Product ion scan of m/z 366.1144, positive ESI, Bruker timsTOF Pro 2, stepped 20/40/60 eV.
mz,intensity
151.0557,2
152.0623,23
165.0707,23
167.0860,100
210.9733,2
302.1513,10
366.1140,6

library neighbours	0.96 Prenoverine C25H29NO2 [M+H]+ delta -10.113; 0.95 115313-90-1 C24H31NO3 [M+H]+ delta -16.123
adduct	[M+Na]+
candidate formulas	C15H20F2N3O2P (-2.7 ppm), C19H21NO3S (+2.8 ppm), C13H23F2NO5S (-3.8 ppm), C16H25NO3S2 (-7.0 ppm), C19H18FNO4 (+9.3 ppm); 61 CHNOPSFCl formulas within 10 ppm
formula	C19H21NO3S
fragments	167.0860 C13H11+
rdbe	10
groups	amide; sulfone; benzene ring; pyrrolidine
smiles	O=C(CS(=O)(=O)C(c1ccccc1)c1ccccc1)N1CCCC1
name	2-diphenylmethanesulfonyl-1-(pyrrolidin-1-yl)ethan-1-one
